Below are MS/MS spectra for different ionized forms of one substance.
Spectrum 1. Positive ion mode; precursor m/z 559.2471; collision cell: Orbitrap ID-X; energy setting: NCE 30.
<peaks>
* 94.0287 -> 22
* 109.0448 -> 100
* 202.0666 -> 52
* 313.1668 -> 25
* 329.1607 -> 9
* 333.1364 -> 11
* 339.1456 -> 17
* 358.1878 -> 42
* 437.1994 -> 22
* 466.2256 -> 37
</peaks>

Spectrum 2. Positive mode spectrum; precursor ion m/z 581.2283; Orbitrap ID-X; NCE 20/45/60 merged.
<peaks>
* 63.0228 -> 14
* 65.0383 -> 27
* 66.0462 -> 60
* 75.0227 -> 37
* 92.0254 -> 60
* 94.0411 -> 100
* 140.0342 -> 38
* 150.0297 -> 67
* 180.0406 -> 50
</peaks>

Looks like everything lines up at 558.2398 from 559.2471 as [M+H]+; 558.2391 from 581.2283 as [M+Na]+ neutral.
Top-ranked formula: C30H31FN6O4. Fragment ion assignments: from the [M+H]+ precursor, 466.2256 C25H29FN5O3+; 437.1994 C24H26FN4O3+; 358.1878 C18H24N5O3+; 109.0448 C7H6F+; 94.0287 C5H4NO+. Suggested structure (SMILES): c1cc(Cn2nc(C(=O)Nc3cc(C)c(OC)c(C)c3)c3c2C(C)(C(N)=O)CN(C(=O)c2ccc[nH]2)C3)ccc1F.
